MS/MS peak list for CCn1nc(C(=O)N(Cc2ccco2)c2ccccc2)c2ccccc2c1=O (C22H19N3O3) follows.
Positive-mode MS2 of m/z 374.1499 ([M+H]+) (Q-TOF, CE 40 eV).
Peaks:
(81.0340,50)[C5H5O+] (102.0347,6)[C7H4N+] (104.0506,5)[C7H6N+] (105.0580,5)[C7H7N+] (130.0297,100)[C8H4NO+] (132.0448,5)[C8H6NO+] (145.0404,13)[C8H5N2O+] (145.0769,11)[C9H9N2+] (146.0482,29)[C8H6N2O+] (173.0718,34)[C10H9N2O+] (201.0666,28)[C11H9N2O2+] (248.0720,5)
CCS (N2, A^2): 185.2
